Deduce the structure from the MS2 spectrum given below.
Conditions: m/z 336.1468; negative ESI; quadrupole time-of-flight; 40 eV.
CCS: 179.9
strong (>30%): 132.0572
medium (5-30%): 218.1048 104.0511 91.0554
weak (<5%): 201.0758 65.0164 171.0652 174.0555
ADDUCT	[M-H]-
NEUTRAL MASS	337.1539
PRECURSOR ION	C18H18N5O2-
FORMULA	C18H19N5O2
SMILES	Cc1ccn2ncc(C(=O)NCCNC(=O)Cc3ccccc3)c2n1
